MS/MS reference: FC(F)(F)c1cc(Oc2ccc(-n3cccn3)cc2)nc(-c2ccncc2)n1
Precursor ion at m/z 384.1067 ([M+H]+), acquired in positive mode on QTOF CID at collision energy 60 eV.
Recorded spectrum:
{105.045, 100} {172.038, 67} {116.050, 61} {317.078, 42} {89.039, 29} {142.053, 27} {316.072, 24} {143.061, 23}
CCS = 195.2
